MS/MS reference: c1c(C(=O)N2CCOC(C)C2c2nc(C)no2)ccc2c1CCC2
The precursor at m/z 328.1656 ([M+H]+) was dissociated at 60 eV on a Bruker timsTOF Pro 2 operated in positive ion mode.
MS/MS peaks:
145.065	54	C10H9O+
117.070	91	C9H9+
115.055	100	C9H7+
91.055	46	C7H7+
